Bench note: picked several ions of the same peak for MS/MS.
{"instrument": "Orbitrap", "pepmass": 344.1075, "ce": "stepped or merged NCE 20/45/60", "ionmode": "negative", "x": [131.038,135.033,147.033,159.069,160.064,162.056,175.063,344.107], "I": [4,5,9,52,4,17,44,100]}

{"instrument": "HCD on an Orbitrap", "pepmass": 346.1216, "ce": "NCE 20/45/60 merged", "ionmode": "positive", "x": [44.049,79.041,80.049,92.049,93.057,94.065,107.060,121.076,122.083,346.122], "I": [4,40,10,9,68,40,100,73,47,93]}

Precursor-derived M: 345.1148 from 344.1075 as [M-H]-, 345.1143 from 346.1216 as [M+H]+.
Q: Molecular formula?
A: C17H19N3O3S
Q: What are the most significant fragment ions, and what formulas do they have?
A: from the [M+H]+ precursor, 122.083 C7H10N2+, 121.076 C7H9N2+, 107.060 C6H7N2+, 93.057 C6H7N+, 79.041 C5H5N+
Q: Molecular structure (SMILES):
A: CN(Cc1cccnc1)S(=O)(=O)c1ccc2c(c1)CCCC(=O)N2
Q: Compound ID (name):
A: N-methyl-2-oxo-N-[(pyridin-3-yl)methyl]-2,3,4,5-tetrahydro-1H-1-benzazepine-7-sulfonamide
